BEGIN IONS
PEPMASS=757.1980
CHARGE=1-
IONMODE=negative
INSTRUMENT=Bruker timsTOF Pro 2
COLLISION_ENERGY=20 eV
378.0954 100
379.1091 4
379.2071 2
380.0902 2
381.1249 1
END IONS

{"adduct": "[2M-H]-", "formula": "C17H21N3O3S2"}
